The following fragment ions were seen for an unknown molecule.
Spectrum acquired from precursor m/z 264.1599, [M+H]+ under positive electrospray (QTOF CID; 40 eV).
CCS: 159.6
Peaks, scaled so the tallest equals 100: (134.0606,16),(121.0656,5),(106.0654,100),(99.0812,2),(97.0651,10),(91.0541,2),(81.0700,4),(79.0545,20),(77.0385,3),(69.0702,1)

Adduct [M+H]+ -> M = 264.1599 - 1.0073 = 263.1526 Da
Exam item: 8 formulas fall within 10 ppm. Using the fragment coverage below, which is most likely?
C15H21NO3 +1.8 ppm, 100%
C13H18FN5 -7.6 ppm, 96%
C8H18FN7O2 +7.7 ppm, 35%
No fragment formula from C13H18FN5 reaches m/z 121.0656, yet C15H21NO3 explains it as C8H9O+.
We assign C15H21NO3, which fits the MS/MS peaks best (+1.8 ppm; RDBE = 6).
Working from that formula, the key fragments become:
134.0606 C8H8NO+, loss of C7H14O2
121.0656 C8H9O+, loss of C7H13NO2
106.0654 C7H8N+, loss of C8H14O3
97.0651 C6H9O+, loss of C9H13NO2
79.0545 C6H7+, loss of C9H15NO3
Matched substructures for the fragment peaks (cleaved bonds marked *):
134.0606 *NC(=O)C(*)c1ccccc1
121.0656 *C(OC)c1ccccc1
97.0651 *C1(C)CCOCC1
79.0545 *c1ccccc1
The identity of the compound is N(C(=O)C(OC)c1ccccc1)C1(C)CCOCC1, formula C15H21NO3.
